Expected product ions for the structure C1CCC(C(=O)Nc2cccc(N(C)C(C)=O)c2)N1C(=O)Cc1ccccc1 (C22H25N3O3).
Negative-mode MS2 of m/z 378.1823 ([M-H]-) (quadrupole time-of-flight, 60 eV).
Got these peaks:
**LARGE** 163.088, 121.077
**MEDIUM** 260.140, 218.130
**SMALL** 119.061, 106.054
